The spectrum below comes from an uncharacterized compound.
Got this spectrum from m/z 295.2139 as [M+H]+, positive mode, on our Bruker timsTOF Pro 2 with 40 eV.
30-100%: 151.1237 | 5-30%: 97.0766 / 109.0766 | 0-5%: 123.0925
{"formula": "C15H26N4O2", "smiles": "C(c1cn(C)nc1C(C)(C)C)N(C)CCN1CCOC1=O"}
